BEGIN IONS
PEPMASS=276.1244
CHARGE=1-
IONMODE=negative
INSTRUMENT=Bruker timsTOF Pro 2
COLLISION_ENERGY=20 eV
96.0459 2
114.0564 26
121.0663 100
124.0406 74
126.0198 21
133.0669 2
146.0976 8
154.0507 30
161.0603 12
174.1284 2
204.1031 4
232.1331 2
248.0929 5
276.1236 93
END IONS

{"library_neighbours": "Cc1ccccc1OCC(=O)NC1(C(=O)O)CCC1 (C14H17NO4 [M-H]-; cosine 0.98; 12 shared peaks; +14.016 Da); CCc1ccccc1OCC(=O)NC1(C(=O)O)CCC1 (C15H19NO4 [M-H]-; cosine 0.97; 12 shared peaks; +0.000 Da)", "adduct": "[M-H]-", "formula": "C15H19NO4", "precursor_ion": "C15H18NO4-", "fragments": "154.0507 C7H8NO3-, 124.0406 C6H6NO2-, 121.0663 C8H9O-", "smiles": "Cc1ccc(OCC(=O)NC2(C(=O)O)CCC2)c(C)c1"}
